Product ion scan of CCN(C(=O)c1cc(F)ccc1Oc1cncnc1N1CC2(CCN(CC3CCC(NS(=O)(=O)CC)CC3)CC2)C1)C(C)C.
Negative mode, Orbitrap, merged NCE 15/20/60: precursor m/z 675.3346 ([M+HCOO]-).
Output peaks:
m/z:
63.9620,64.9698,629.3275
I(rel):
0.333,0.331,1.000
ion:
O2S-,HO2S-,C32H46FN6O4S-
